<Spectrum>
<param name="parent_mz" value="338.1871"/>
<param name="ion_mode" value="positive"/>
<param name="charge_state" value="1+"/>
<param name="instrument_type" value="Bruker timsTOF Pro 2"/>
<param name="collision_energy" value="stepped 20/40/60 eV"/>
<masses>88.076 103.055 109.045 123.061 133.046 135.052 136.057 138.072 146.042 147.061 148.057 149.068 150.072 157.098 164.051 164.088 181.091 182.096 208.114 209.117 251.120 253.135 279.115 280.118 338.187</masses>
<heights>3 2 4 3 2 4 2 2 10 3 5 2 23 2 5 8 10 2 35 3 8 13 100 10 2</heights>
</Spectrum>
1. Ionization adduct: [M+H]+
2. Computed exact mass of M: 337.1802
3. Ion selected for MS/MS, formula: C17H25FN3O3+
4. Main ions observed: 279.115 C14H16FN2O3+, 208.114 C12H15FNO+, 150.072 C9H9FN+
5. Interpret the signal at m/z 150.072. C9H9FN+
6. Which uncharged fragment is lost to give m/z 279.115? C3H9N
7. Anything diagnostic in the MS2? 109.045 = fluorobenzyl
8. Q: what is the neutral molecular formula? C17H24FN3O3
9. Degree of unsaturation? 7
10. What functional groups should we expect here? amide, tertiary amine, urea, benzene ring, morpholine, aryl fluoride
11. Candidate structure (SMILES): C1C(c2cccc(F)c2)OCCN1C(C)C(=O)NC(=O)NC(C)C
12. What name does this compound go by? 1-{2-[2-(3-fluorophenyl)morpholin-4-yl]propanoyl}-3-(propan-2-yl)urea
